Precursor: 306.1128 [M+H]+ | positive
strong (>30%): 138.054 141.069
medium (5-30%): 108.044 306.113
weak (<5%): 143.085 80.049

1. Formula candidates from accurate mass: C19H15NO3 (+1.1 ppm), C13H21Cl2N3O (-2.1 ppm), C13H16N5O2P (+4.5 ppm); 22 CHNOPSFCl formulas within 5 ppm
2. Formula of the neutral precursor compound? C19H15NO3
3. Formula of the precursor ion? C19H16NO3+
4. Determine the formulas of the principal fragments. 141.069 C11H9+; 138.054 C7H8NO2+; 108.044 C6H6NO+
5. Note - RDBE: 13
6. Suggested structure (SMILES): O=C(Cc1ccc2ccccc2c1)Nc1ccc2c(c1)OCO2
7. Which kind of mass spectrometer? Orbitrap ID-X
8. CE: NCE 30
